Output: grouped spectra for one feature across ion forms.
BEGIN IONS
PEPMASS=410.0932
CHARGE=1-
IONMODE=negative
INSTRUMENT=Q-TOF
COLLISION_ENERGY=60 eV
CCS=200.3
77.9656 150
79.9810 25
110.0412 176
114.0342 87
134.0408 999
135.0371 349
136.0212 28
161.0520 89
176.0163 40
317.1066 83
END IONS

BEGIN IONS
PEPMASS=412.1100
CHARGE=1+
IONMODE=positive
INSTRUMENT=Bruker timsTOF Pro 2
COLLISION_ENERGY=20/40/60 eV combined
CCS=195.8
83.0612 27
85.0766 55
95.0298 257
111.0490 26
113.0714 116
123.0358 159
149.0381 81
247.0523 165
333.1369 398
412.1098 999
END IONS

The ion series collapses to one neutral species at 411.1005 from 410.0932 as [M-H]-, 411.1027 from 412.1100 as [M+H]+.
- Molecular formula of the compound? C16H18FN5O5S
- Note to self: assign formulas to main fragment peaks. from the [M+H]+ precursor, 333.1369 C16H18FN4O3+, 247.0523 C12H8FN2O3+, 149.0381 C4H9N2O2S+, 113.0714 C5H9N2O+, 95.0298 C6H4F+
- Annotation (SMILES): COc1cc(=O)c(C(=O)N2CCN(S(N)(=O)=O)CC2)nn1-c1ccc(F)cc1
